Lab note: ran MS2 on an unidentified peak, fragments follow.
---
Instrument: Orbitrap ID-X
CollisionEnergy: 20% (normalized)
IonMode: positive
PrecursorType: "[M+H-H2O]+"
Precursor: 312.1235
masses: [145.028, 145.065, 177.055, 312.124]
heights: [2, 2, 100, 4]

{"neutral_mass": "329.1263", "precursor_ion": "C18H18NO4+", "fragments": "177.055 C10H9O3+", "diagnostic_ions": "177.055 = feruloyl acylium", "formula": "C18H19NO5", "rdbe": "10", "class": "Cinnamic acids and derivatives / Hydroxycinnamic acids and derivatives", "groups": "amide, phenol, alcohol, methoxy, benzene ring", "smiles": "COc1cc(C=CC(=O)NCC(O)c2ccc(O)cc2)ccc1O", "name": "N-trans-Feruloyloctopamine"}
